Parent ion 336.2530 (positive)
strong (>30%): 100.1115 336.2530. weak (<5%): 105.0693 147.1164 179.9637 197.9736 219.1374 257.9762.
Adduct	[M+H]+
Formula	C20H33NO3
Precursor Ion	C20H34NO3+
Smiles	C(CC)(CC)(C(=O)OCCOCCN(CC)CC)c1ccccc1
Name	Oxeladin
Instrument	Orbitrap ID-X
Collision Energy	20% (normalized)
